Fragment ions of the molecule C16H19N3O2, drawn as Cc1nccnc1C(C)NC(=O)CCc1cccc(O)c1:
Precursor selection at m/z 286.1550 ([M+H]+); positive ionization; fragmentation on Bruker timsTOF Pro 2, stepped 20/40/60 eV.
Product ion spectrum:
**Big peaks** 121.075
**Mid-size peaks** 77.040, 93.045, 107.050, 119.061, 138.103, 149.061, 286.156
**Small peaks** 91.055, 103.055, 106.054, 137.095, 268.145
